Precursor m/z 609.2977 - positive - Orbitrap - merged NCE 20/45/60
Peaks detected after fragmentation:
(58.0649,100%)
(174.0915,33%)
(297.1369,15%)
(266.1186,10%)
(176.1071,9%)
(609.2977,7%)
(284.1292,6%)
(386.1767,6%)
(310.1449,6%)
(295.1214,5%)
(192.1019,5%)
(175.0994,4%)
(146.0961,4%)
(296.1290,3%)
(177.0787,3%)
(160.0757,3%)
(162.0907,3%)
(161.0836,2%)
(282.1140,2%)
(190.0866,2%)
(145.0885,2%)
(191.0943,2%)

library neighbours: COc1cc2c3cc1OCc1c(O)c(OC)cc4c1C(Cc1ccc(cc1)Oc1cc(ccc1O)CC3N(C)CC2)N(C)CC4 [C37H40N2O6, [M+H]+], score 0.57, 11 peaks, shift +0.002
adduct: [M]+
formula: C37H41N2O6+
diagnostic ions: 58.0649 = dimethyliminium
smiles: COc1cc2c3cc1Oc1cc(ccc1O)CC1c4c(cc(OC)c(O)c4Oc4ccc(cc4)CC3N(C)CC2)CC[N+]1(C)C
name: tubocurarine chloride
